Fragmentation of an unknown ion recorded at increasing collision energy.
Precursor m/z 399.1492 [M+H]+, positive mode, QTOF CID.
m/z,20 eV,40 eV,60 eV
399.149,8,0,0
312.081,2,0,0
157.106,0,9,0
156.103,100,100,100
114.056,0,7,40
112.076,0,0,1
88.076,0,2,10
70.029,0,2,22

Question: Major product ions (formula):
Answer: 156.103 C8H14NO2+, 114.056 C5H8NO2+, 88.076 C4H10NO+, 70.029 C3H4NO+
Question: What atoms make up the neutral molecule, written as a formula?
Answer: C20H22N4O3S
Question: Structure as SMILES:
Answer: o1cccc1-c1nnc(SCCCC(=O)N2CCOCC2)n1-c1ccccc1
